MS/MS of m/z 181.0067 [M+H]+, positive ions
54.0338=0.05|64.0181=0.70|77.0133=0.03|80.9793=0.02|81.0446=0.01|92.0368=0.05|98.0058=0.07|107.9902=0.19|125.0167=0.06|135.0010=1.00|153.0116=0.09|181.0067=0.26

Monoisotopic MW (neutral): 179.9993
Which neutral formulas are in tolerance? C7H4N2O2S (+0.4 ppm), C7HF5 (-2.3 ppm), C6H6ClFO3 (+2.6 ppm), C5H6FO4P (+3.6 ppm)
Which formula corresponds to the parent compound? C7H4N2O2S
Ion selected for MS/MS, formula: C7H5N2O2S+
Give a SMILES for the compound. c1nc(C(=O)O)c2ccsc2n1
Instrument: Orbitrap ID-X, MSn scans merged into one pseudo-MS2
CE: stepped or merged NCE 20/30/40/60
